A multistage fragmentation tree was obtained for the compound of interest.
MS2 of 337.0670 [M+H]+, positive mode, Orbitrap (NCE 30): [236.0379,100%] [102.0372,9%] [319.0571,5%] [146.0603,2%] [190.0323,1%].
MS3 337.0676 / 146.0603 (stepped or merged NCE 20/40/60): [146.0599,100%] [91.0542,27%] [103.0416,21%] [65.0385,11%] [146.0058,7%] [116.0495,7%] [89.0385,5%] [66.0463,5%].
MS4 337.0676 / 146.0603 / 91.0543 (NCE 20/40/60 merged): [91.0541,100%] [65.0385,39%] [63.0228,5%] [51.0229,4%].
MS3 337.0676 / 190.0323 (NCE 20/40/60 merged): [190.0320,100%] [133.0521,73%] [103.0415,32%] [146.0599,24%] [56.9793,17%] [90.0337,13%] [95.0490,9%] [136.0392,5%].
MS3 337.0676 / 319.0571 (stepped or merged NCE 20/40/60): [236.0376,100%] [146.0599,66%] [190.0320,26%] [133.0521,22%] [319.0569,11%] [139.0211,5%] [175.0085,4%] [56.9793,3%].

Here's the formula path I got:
C15H17N2O3S2+, minus C5H9NO2S gives C10H8NOS+
C15H17N2O3S2+, minus H2O gives C15H15N2O2S2+
1. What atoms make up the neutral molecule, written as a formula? C15H16N2O3S2
2. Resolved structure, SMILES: COc1ccc(-c2nc(C(=O)N3CC[S+]([O-])CC3)cs2)cc1
